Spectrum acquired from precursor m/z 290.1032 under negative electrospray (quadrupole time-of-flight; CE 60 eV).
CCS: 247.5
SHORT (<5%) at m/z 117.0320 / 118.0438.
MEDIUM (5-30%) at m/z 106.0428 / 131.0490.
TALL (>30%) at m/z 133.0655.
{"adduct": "[M-H]-", "candidate_formulas": "C15H17NO5 (-0.7 ppm), C13H22FNOS2 (-7.6 ppm), C13H16F3NO3 (+7.7 ppm), C9H19F2NO7 (-8.5 ppm); 29 CHNOPSFCl formulas within 10 ppm", "formula": "C15H17NO5", "fragments": "133.0655 C9H9O-; 131.0490 C9H7O-; 106.0428 C7H6O-", "smiles": "O=C(O)C1COCCN1C(=O)C1COc2ccccc2C1", "name": "4-(3,4-dihydro-2H-1-benzopyran-3-carbonyl)morpholine-3-carboxylic acid"}
